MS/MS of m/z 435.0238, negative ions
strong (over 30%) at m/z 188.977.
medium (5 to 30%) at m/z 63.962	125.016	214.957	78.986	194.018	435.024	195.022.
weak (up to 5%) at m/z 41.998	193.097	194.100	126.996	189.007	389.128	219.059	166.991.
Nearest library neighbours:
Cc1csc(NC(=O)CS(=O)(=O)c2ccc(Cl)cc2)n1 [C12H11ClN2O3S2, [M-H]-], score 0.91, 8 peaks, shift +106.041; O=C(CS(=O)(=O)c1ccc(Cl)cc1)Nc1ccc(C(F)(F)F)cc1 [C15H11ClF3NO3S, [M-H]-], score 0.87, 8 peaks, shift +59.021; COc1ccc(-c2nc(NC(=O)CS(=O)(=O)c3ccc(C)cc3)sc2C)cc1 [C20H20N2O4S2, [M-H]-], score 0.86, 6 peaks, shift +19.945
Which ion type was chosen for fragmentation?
[M-H]-
Which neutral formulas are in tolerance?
C19H17ClN2O4S2 (-1.7 ppm), C30H9ClO2 (+4.5 ppm), C11H9F5N4O9 (+4.8 ppm); 191 CHNOPSFCl formulas within 5 ppm
Molecular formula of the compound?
C19H17ClN2O4S2
Lost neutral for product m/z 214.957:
C11H12N2OS
Inferred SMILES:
CCOc1ccc(-c2csc(NC(=O)CS(=O)(=O)c3ccc(Cl)cc3)n2)cc1
Which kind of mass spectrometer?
Orbitrap ID-X
CE:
stepped or merged NCE 20/30/60
